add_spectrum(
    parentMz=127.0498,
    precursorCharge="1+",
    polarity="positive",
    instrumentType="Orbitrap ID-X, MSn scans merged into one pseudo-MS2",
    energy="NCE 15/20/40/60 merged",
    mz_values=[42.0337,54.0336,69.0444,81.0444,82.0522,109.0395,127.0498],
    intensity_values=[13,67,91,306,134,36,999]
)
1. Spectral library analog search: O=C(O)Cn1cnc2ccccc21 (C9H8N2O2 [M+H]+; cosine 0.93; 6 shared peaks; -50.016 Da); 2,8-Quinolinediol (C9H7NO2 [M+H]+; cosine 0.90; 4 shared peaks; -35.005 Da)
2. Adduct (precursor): [M+H]+
3. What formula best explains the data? C5H6N2O2
4. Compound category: Carboxylic acids and derivatives / Amino acids, peptides, and analogues
5. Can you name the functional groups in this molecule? carboxylic acid; imidazole
6. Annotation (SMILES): O=C(O)Cn1ccnc1
7. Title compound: 1-Imidazoleacetic acid
